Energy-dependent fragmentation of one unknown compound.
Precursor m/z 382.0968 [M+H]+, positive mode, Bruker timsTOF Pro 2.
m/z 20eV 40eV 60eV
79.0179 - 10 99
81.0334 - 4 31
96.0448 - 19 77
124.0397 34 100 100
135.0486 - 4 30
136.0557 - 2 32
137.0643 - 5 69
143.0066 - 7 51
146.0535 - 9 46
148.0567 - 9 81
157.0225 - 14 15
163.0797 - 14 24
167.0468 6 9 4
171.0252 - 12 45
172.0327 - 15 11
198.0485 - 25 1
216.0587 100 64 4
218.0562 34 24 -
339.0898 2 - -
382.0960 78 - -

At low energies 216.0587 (C10H12ClFNO+) dominates the spectrum; 124.0397 (C6H6NO2+) does so at high energies.
Q: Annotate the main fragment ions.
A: 216.0587 C10H12ClFNO+; 198.0485 C10H10ClFN+; 172.0327 C8H8ClFN+; 163.0797 C10H10FN+; 157.0225 C8H7ClF+; 148.0567 C9H7FN+; 143.0066 C7H5ClF+; 137.0643 C8H8FN+
Q: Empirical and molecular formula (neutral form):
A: C17H17ClFN3O4
Q: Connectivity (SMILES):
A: c1(Cl)cc(C2CN(C(=O)NCc3ccc(C(N)=O)o3)CCO2)ccc1F
